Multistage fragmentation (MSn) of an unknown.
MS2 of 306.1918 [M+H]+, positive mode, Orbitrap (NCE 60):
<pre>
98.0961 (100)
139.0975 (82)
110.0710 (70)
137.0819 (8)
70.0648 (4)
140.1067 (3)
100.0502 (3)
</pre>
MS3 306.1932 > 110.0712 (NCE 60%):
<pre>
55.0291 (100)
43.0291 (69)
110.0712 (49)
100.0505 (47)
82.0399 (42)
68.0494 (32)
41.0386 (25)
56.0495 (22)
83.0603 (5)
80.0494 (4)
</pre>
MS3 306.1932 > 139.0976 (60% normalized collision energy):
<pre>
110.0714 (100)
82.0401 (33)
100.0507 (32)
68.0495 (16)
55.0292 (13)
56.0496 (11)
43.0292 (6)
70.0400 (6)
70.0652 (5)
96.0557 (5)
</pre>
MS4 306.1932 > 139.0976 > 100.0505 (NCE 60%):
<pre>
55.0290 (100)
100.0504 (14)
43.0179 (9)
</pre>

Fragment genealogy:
C15H24N5O2+ -(C10H16N2O2)-> C5H8N3+
C15H24N5O2+ -(C9H13NO2)-> C6H11N4+
Neutral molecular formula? C15H23N5O2
Tentative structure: CC(=O)NC1(C(=O)N2CCC(c3ncn[nH]3)C2)CCCCC1
